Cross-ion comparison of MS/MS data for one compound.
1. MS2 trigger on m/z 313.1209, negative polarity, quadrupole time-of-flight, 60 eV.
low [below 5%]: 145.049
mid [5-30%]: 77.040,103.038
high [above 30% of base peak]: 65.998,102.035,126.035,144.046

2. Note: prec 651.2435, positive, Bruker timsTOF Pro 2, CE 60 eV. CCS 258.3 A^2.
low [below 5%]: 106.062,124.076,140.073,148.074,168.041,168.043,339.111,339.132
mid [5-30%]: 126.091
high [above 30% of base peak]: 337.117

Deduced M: 314.1282 from 313.1209 as [M-H]-; 314.1271 from 651.2435 as [2M+Na]+.
- What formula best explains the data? C17H18N2O4
- Major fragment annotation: from the [M-H]- precursor, 144.046 C9H6NO-; 126.035 C9H4N-; 77.040 C6H5-; 65.998 C3NO-
- Molecular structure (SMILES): O=C(O)CC1CCCN(C(=O)c2cc(-c3ccccc3)on2)C1
